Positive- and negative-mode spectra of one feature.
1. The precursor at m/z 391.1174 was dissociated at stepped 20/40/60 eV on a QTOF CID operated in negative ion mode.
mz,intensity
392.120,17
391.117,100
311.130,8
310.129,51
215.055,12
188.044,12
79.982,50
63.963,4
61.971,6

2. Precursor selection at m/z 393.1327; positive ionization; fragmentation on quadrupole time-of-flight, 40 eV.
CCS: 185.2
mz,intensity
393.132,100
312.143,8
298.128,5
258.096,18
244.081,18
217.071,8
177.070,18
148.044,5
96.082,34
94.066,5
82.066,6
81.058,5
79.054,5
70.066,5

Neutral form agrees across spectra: 392.1247 from 391.1174 as [M-H]-, 392.1254 from 393.1327 as [M+H]+.
formula	C14H19F3N6O2S
fragments	from the [M-H]- precursor, 310.129 C14H15F3N5-; 215.055 C8H6F3N4-; 79.982 H2NO2S-; 63.963 O2S-; 61.971 NOS-
smiles	Cc1c(N2CCC(CS(N)(=O)=O)CC2)nn2c(C(F)(F)F)nnc2c1C
